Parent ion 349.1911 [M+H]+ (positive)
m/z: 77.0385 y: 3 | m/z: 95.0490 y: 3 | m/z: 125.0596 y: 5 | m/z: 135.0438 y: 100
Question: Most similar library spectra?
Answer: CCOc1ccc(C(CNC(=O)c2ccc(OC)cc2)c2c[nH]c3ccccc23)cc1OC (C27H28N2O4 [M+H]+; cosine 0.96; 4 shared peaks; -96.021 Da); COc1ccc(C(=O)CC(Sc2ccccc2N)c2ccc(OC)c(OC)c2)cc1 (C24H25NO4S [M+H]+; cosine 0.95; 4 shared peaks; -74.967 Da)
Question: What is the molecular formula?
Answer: C22H24N2O2
Question: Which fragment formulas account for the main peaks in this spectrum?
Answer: 135.0438 C8H7O2+, 95.0490 C6H7O+
Question: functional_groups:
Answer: amide; methoxy; benzene ring; indole
Question: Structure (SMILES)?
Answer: C1Cc2cn(CCC)c3cccc(c23)CN1C(=O)c1ccc(OC)cc1
Question: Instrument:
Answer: Orbitrap ID-X
Question: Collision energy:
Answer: 60% (normalized)
